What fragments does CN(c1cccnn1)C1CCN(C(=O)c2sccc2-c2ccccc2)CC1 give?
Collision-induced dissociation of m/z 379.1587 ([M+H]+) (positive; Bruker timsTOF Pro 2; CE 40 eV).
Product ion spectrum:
INTENSE [over 30%]: m/z 187.0219 [C11H7OS+]
MODERATE [5 to 30%]: m/z 115.0551 / 159.0271 [C10H7S+]
